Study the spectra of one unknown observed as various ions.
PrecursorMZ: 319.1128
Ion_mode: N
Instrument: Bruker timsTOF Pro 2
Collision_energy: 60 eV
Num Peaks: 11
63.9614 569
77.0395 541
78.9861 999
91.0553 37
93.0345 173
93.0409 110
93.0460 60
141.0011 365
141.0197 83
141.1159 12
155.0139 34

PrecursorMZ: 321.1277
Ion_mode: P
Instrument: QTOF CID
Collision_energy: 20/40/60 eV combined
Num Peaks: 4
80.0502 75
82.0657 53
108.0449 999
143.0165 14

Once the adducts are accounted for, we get 320.1201 from 319.1128 as [M-H]-; 320.1204 from 321.1277 as [M+H]+.
1. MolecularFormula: C16H20N2O3S
2. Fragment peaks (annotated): from the [M-H]- precursor, 141.0011 C6H5O2S-, 93.0345 C6H5O-, 78.9861 CH3O2S-, 77.0395 C6H5-, 63.9614 O2S-
3. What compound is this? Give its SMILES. CCC(CS(=O)(=O)c1ccccc1)NC(=O)c1cccn1C
4. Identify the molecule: N-[1-(benzenesulfonyl)butan-2-yl]-1-methyl-1H-pyrrole-2-carboxamide
